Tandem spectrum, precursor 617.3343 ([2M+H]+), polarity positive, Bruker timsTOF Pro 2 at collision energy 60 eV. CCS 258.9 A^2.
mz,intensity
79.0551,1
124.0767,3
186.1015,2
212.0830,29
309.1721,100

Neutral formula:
C18H20N4O
Any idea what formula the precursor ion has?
C36H41N8O2+
What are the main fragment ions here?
309.1721 C18H21N4O+; 212.0830 C12H10N3O+
Deduced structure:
O=C(c1ccc(-c2nc(C3CC3)n[nH]2)cc1)N1CC2CCC1C2
